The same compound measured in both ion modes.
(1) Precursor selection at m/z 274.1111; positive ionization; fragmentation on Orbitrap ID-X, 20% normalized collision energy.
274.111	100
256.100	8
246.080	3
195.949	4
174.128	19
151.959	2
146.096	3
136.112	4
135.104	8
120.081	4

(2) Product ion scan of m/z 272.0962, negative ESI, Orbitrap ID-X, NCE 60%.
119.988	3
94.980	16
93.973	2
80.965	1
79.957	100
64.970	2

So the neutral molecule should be 273.1038 from 274.1111 as [M+H]+, 273.1035 from 272.0962 as [M-H]-.
1. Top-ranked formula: C12H19NO4S
2. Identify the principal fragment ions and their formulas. from the [M+H]+ precursor, 256.100 C12H18NO3S+; 174.128 C12H16N+; 136.112 C9H14N+; 135.104 C9H13N+; 120.081 C8H10N+
3. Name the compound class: Benzenoids > Benzene and substituted derivatives > Toluenes
4. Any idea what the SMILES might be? CCN(CC(O)CS(=O)(=O)O)c1cccc(C)c1
